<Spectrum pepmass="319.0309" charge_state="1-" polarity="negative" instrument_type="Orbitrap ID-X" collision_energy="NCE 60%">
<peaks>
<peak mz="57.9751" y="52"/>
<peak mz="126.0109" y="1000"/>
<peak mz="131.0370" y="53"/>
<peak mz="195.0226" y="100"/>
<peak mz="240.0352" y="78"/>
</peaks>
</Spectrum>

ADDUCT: [M-H]-
FORMULA: C15H13ClN2O2S
FRAGMENTS: 195.0226 C8H7N2O2S-, 57.9751 CNS-
SMILES: S=C(NCc1ccc2c(c1)OCO2)Nc1ccc(Cl)cc1
